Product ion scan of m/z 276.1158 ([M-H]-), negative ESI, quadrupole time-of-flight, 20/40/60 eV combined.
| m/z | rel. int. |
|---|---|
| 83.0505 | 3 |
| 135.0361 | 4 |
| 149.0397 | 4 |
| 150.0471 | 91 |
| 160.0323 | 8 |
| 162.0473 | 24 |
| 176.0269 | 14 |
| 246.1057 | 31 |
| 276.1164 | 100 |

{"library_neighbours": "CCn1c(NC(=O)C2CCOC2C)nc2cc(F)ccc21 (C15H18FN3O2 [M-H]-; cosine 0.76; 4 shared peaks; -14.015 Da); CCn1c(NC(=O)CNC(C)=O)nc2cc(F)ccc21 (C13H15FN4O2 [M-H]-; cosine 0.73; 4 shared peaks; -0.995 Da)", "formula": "C14H16FN3O2", "precursor_ion": "C14H15FN3O2-", "neutral_losses": "CH2O (formaldehyde) to 246.1057", "smiles": "CC(C)C1(C(=O)Nc2nc3ccc(F)cc3[nH]2)COC1"}
